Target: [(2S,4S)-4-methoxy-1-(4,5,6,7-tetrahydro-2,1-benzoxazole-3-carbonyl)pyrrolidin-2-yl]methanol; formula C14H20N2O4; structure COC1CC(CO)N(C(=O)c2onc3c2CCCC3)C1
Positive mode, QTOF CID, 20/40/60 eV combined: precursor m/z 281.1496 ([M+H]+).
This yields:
67.055: 6%; 77.039: 5%; 79.055: 3%; 80.013: 39%; 80.050: 3%; 82.065: 16%; 94.066: 13%; 122.061: 9%; 150.056: 75%; 168.067: 4%; 221.092: 3%; 223.108: 5%; 231.113: 39%; 249.123: 10%; 263.139: 100%; 281.150: 73%
Collision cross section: 164.9
